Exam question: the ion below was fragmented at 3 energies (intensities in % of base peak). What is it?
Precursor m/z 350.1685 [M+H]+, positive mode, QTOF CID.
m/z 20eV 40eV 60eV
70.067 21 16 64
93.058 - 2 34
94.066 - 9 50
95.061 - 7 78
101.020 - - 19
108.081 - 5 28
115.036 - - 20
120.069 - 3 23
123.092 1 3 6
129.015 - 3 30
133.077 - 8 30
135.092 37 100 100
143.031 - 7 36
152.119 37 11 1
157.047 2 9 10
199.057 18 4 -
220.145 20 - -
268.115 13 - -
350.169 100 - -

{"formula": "C18H21F2N3O2", "name": "4-(2,4-difluorophenoxy)-1-[2-(1-methyl-1H-pyrazol-4-yl)pyrrolidin-1-yl]butan-1-one", "smiles": "Cn1cc(C2CCCN2C(=O)CCCOc2ccc(F)cc2F)cn1"}
